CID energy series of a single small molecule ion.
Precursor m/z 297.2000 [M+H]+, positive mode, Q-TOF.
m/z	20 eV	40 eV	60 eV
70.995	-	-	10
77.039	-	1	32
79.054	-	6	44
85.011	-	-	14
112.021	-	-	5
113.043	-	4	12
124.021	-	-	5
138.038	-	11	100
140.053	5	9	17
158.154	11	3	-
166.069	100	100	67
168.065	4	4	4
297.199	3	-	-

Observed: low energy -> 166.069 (C9H12NS+) base peak; high energy -> 138.038 (C7H8NS+) base peak.
Question: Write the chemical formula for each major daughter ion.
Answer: 166.069 C9H12NS+, 158.154 C9H20NO+, 140.053 C7H10NS+, 138.038 C7H8NS+, 79.054 C6H7+
Question: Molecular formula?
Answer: C16H28N2OS
Question: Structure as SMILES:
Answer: CC(C)CCC(CO)NC(C)c1nc2c(s1)CCCC2
